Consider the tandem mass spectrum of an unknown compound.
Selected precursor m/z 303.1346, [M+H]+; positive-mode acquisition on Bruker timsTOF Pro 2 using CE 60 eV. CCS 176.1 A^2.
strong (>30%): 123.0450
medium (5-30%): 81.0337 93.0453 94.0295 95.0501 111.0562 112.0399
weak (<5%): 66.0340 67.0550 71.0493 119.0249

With [M+H]+ as the ion type, we get M = 303.1346 - 1.0073 = 302.1273.
Got 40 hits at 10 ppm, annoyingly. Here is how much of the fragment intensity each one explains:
C9H18N8O2S -0.1 ppm, 100%
C16H18N2O4 +2.2 ppm, 100%
C10H19N6O3P +5.6 ppm, 100%
C9H15FN8O3 +7.3 ppm, 100%
Fragment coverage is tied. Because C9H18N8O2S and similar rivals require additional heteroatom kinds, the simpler C16H18N2O4 is chosen (+2.2 ppm; RDBE 9).
Top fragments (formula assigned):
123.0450 C7H7O2+, loss of C9H12N2O2
111.0562 C5H7N2O+, loss of C11H12O3
95.0501 C6H7O+, loss of C10H12N2O3
94.0295 C5H4NO+, loss of C11H15NO3
93.0453 C5H5N2+, loss of C11H14O4
81.0337 C5H5O+, loss of C11H14N2O3
Rough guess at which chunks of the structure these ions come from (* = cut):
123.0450 *C(=O)c1cc(C)oc1C
111.0562 *Nc1ccnc(O*)c1
95.0501 *c1cc(C)oc1C
94.0295 *Oc1cc(*)ccn1
In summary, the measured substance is n1ccc(NC(=O)c2cc(C)oc2C)cc1OC1CCOC1, of composition C16H18N2O4.
